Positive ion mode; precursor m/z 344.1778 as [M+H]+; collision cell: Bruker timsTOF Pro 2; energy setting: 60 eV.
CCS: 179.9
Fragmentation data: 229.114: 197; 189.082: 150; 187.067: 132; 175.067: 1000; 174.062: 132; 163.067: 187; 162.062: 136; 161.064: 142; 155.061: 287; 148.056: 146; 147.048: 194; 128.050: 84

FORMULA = C19H22FN3O2
GROUPS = amide, aniline nitrogen, benzene ring, pyridine, piperidine, aryl fluoride
SMILES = NC(=O)C1CCOC1C1CCN(c2ccnc3c(F)cccc23)CC1
